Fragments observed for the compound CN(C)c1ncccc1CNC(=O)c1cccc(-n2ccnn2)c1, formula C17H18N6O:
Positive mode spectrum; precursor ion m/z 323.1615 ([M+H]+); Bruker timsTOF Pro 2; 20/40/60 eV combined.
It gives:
major (30-100%): 92.0501 123.0924 135.0925. moderate (5-30%): 116.0502 144.0449 323.1614. minor (0-5%): 65.0391 94.0654.
Collision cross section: 181.6
